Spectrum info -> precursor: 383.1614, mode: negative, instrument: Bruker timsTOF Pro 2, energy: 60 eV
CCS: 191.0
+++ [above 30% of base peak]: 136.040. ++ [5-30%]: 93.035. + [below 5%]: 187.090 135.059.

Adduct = [M+HCOO]-
Candidate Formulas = C11H24FN6O3P (+0.1 ppm), C20H22N2O3 (+0.5 ppm), C18H24F2N2S (+1.1 ppm), C15H22F4N2O2 (+4.3 ppm), C17H26N2O3S (-9.5 ppm); 45 CHNOPSFCl formulas within 10 ppm
Formula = C20H22N2O3
Fragments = 136.040 C7H6NO2-; 93.035 C6H5O-
Smiles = Cc1ccc(C(NC(=O)COc2cccc(C(N)=O)c2)C2CC2)cc1
